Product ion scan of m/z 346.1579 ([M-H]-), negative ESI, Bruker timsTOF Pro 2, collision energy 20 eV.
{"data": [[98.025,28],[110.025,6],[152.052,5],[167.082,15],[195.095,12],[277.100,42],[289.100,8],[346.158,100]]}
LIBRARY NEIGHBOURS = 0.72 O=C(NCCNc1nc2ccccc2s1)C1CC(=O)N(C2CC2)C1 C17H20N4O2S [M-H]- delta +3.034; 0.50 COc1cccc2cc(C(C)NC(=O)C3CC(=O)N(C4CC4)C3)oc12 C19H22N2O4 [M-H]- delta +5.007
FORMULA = C18H22FN3O3
FRAGMENTS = 289.100 C15H14FN2O3-, 277.100 C14H14FN2O3-, 195.095 C10H12FN2O-, 167.082 C8H11N2O2-, 152.052 C8H7FNO-, 110.025 C5H4NO2-, 98.025 C4H4NO2-
SMILES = c1(F)cc(C(=O)NCCNC(=O)C2CC(=O)N(C3CC3)C2)ccc1C
